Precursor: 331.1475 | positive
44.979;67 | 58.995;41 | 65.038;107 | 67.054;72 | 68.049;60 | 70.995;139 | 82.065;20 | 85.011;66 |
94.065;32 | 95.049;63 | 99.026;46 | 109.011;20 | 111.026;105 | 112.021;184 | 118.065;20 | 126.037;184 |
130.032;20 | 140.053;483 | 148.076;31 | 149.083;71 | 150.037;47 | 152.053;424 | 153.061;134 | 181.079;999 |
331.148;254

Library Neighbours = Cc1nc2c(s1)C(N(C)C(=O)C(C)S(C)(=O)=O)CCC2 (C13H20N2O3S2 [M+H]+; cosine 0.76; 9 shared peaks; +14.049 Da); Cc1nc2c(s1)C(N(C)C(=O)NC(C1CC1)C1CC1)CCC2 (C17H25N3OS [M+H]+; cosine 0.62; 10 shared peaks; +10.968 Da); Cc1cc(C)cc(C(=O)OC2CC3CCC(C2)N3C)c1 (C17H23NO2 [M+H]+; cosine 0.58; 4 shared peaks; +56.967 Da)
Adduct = [M+H]+
Formula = C18H22N2O2S
Precursor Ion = C18H23N2O2S+
Fragments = 181.079 C9H13N2S+; 153.061 C8H11NS+; 152.053 C8H10NS+; 140.053 C7H10NS+; 126.037 C6H8NS+; 112.021 C5H6NS+; 111.026 C6H7S+; 65.038 C5H5+
Smiles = Cc1cccc(OCC(=O)N(C)C2CCCc3nc(C)sc32)c1
Instrument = Orbitrap ID-X, MSn scans merged into one pseudo-MS2
Collision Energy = merged NCE 20/40/45/60
